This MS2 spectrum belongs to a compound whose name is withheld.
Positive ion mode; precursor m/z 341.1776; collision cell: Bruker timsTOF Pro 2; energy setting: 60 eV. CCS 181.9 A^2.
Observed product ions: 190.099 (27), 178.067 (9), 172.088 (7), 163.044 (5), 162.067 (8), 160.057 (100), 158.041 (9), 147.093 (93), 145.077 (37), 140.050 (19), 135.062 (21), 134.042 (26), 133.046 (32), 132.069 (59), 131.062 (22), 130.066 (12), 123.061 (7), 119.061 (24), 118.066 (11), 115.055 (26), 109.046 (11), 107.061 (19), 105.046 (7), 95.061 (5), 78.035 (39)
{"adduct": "[M+H]+", "formula": "C19H21FN4O", "groups": "urea, benzene ring, pyridine, pyrrolidine, aryl fluoride", "smiles": "c1ccc(N2CCC(NC(=O)N3CCc4ccc(F)cc4C3)C2)nc1"}
